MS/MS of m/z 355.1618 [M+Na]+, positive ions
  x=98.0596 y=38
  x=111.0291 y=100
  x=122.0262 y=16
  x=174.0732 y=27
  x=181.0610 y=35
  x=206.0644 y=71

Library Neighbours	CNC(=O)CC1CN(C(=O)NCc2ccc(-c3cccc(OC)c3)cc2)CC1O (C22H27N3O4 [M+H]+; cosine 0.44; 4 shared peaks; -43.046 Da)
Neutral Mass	332.1736
Formula	C18H24N2O4
Fragments	206.0644 C8H11N2NaO3+, 181.0610 C8H9N2O3+, 111.0291 C3H6NNaO2+, 98.0596 C5H8NO+
Groups	amide, lactam, methoxy, benzene ring, morpholine
Smiles	COc1ccc(C2(NC(=O)CN3CCOCC3=O)CCCC2)cc1
Instrument	Bruker timsTOF Pro 2
Collision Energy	40 eV
Ccs	179.7
